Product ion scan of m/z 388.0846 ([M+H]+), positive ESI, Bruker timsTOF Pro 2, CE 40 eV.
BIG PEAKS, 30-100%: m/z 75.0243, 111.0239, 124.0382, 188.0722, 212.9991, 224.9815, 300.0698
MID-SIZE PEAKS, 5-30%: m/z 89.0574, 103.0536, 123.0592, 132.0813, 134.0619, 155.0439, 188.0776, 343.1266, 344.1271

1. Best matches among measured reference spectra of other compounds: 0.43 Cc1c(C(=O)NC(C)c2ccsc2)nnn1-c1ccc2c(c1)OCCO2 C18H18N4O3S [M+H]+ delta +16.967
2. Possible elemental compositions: C12H20ClF5NO3P (-4.2 ppm), C17H16F3NO4S (+5.5 ppm), C10H19F5N3O3PS (-8.2 ppm), C25H10FN3O (-9.0 ppm); 163 CHNOPSFCl formulas within 10 ppm
3. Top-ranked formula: C17H16F3NO4S
4. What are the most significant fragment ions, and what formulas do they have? 132.0813 C9H10N+
5. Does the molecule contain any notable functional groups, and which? sulfonamide; benzene ring; morpholine; trifluoromethyl
6. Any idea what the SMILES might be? O=S(=O)(c1ccccc1OC(F)(F)F)N1CCOCC1c1ccccc1
